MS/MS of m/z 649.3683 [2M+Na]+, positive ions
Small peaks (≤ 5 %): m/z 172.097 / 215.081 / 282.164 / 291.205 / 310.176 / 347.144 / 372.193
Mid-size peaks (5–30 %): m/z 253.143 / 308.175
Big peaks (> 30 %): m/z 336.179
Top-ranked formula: C17H23N5O. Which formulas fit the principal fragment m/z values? 336.179 C17H23N5NaO+. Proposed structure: Cc1ccc(C2(CNC(=O)Cn3cnnn3)CCCC2)c(C)c1. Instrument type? Bruker timsTOF Pro 2. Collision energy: stepped 20/40/60 eV. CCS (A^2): 253.0.
